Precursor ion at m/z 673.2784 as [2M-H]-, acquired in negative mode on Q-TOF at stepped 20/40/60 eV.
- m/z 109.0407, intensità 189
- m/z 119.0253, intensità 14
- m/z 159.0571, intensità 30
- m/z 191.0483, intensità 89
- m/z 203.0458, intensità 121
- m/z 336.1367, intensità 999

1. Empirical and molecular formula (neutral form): C19H19N3O3
2. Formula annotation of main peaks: 336.1367 C19H18N3O3-; 203.0458 C10H7N2O3-; 109.0407 C5H5N2O-
3. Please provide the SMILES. O=C(Nc1cnccc1O)C1CC(=O)N(c2ccc3c(c2)CCC3)C1
